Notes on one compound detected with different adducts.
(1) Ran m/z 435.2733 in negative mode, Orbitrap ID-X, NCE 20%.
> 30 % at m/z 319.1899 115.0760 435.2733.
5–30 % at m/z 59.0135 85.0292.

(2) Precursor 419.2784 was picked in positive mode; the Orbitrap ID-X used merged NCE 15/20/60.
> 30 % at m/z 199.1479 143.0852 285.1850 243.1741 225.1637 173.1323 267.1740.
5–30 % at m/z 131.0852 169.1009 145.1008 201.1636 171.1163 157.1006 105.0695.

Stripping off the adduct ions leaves 436.2806 from 435.2733 as [M-H]-, 436.2817 from 419.2784 as [M+H-H2O]+.
Formula	C25H40O6
Fragments	from the [M+H-H2O]+ precursor, 285.1850 C19H25O2+; 243.1741 C17H23O+; 225.1637 C17H21+; 199.1479 C15H19+; 143.0852 C11H11+
Smiles	CCC(C)(C)C(=O)OC1CC(C)C=C2C=CC(C)C(CCC(O)CC(O)CC(=O)O)C21
Name	Simvastatin acid
